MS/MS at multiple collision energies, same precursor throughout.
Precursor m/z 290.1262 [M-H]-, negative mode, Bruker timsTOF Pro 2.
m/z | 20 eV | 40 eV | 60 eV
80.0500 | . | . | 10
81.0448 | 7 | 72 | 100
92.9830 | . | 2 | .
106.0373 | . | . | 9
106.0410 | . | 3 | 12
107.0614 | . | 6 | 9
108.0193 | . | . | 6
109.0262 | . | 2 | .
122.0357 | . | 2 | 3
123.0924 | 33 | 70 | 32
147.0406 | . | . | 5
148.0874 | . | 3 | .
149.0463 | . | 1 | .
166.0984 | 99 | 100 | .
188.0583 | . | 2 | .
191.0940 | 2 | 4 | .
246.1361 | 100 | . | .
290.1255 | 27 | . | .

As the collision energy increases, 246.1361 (C12H16N5O-) gives way to 81.0448 (C4H5N2-) as the dominant ion.
Question: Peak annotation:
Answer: 246.1361 C12H16N5O-, 166.0984 C8H12N3O-, 123.0924 C7H11N2-, 106.0410 C5H4N3-, 81.0448 C4H5N2-
Question: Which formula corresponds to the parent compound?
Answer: C13H17N5O3
Question: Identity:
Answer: 2-{3-[5-methyl-1-(propan-2-yl)-1H-pyrazole-4-amido]-1H-pyrazol-1-yl}acetic acid
Question: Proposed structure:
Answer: Cc1c(C(=O)Nc2ccn(CC(=O)O)n2)cnn1C(C)C
